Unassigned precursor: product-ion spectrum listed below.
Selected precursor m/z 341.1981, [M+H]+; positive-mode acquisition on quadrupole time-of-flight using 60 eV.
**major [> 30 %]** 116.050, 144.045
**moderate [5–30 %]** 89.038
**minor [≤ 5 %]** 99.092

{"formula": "C19H24N4O2", "smiles": "O=C(CCN1CCN(C(=O)c2cccc3cc[nH]c23)CC1)NC1CC1"}
